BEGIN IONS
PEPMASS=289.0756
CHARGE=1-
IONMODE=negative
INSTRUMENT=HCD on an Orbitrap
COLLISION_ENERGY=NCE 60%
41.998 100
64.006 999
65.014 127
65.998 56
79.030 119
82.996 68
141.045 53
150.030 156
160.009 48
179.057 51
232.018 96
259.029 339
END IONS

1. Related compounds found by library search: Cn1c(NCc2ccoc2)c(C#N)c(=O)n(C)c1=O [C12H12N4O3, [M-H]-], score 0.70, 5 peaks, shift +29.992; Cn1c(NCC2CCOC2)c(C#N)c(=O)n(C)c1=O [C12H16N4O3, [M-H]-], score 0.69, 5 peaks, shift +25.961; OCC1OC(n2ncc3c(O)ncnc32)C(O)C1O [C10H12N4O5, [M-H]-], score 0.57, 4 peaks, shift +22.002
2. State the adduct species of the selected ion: [M-H]-
3. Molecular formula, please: C13H14N4O2S
4. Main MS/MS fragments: 259.029 C11H7N4O2S-; 179.057 C7H7N4O2-; 150.030 C6H4N3O2-; 82.996 C4H3S-; 41.998 CNO-
5. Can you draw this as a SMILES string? c1cscc1C(C)Nc1c(C#N)c(=O)n(C)c(=O)n1C
6. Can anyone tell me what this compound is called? 1,3-dimethyl-2,4-dioxo-6-{[1-(thiophen-3-yl)ethyl]amino}-1,2,3,4-tetrahydropyrimidine-5-carbonitrile
